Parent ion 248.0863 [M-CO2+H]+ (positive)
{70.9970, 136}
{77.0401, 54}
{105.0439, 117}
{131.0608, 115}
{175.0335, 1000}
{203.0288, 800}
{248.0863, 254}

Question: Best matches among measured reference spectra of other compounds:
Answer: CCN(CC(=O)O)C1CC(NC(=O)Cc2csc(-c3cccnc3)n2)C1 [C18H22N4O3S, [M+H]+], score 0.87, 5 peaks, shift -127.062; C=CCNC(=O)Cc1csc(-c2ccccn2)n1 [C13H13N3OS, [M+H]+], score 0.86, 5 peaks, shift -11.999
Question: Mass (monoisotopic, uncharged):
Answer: 291.0678
Question: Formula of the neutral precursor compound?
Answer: C13H13N3O3S
Question: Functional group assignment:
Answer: ester, amide, methoxy, pyridine, thiazole
Question: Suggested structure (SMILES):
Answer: COC(=O)CNC(=O)Cc1csc(-c2cccnc2)n1
Question: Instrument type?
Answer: Bruker timsTOF Pro 2
Question: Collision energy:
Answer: stepped 20/40/60 eV
Question: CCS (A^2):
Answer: 153.0
